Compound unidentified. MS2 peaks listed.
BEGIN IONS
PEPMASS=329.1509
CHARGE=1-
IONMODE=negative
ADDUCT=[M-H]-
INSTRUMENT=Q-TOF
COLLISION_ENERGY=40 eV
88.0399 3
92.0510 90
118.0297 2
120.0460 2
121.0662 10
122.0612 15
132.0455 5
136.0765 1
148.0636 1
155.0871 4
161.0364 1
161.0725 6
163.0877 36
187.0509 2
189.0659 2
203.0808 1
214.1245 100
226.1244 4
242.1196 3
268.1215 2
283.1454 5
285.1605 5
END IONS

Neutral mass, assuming [M-H]-: 329.1509 + 1.0073 = 330.1582 Da.
We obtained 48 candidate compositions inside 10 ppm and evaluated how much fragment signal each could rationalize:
C18H22N2O4 +0.7 ppm, 100%
C11H22N8O2S -1.4 ppm, 99%
C13H23ClN6O2 +3.3 ppm, 98%
C12H23N6O3P +3.8 ppm, 100%
C11H19FN8O3 +5.3 ppm, 99%
Coverage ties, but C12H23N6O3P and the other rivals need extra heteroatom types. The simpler C18H22N2O4 is right (+0.7 ppm; RDBE 9).
Explaining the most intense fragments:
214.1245 C14H16NO-, loss of C4H5NO3
163.0877 C9H11N2O-, loss of C9H10O3
122.0612 C7H8NO-, loss of C11H13NO3
121.0662 C8H9O-, loss of C10H12N2O3
92.0510 C6H6N-, loss of C12H15NO4
Product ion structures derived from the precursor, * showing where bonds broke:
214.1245 *c1ccc(NC(=O)CC2=CCCCC2)cc1
163.0877 *Nc1ccc(C(=O)NC(*)C)cc1
121.0662 *C(=O)CC1=CCCCC1
92.0510 *Nc1ccc(*)cc1
Match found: C18H22N2O4 / CC(NC(=O)c1ccc(NC(=O)CC2=CCCCC2)cc1)C(=O)O
Because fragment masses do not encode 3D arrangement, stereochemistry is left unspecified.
